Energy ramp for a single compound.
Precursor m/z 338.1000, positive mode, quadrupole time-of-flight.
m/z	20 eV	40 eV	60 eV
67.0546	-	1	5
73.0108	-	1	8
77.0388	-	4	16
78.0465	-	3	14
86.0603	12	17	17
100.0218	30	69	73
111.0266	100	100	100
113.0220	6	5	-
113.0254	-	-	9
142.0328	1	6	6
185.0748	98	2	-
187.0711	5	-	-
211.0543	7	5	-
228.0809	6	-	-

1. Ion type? [M+H]+
2. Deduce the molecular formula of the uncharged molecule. C15H19N3O2S2
3. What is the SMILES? N(Cc1ccc(C)s1)C(=O)N1CCOCC1c1nc(C)cs1
